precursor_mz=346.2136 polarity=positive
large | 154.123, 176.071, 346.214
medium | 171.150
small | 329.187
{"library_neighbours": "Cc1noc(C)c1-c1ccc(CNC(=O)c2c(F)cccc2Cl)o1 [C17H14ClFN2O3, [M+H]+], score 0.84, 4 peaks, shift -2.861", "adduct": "[M+H]+", "candidate_formulas": "C19H27N3O3 (+3.1 ppm), C13H29F2N3O5 (-3.5 ppm), C16H31ClF3NO (+4.9 ppm); 26 CHNOPSFCl formulas within 10 ppm", "formula": "C19H27N3O3", "fragments": "176.071 C10H10NO2+; 171.150 C9H19N2O+; 154.123 C9H16NO+", "smiles": "CC(NC(=O)CC1(CN)CCCCC1)c1ccc2c(c1)NC(=O)CO2", "instrument": "Bruker timsTOF Pro 2", "collision_energy": "20 eV", "ccs": "193.8"}
